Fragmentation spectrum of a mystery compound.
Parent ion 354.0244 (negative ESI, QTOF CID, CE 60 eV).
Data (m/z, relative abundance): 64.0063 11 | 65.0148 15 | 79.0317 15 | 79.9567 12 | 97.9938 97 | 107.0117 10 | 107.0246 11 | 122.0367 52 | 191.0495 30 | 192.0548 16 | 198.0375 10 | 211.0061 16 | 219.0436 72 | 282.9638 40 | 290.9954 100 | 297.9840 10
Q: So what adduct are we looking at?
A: [M-H]-
Q: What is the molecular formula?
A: C15H15Cl2N3OS
Q: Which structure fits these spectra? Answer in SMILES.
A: CNc1nc(C(=O)N2CCc3cc(Cl)c(Cl)cc3C2C)cs1
